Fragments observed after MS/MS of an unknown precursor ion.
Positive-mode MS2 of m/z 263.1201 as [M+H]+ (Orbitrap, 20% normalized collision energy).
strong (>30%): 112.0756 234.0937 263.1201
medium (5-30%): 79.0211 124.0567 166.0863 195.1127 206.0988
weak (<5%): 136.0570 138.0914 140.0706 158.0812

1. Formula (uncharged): C11H16F2N2O3
2. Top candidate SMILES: CC1(C(=O)N2CC(OC(F)F)C2)CCC(=O)NC1
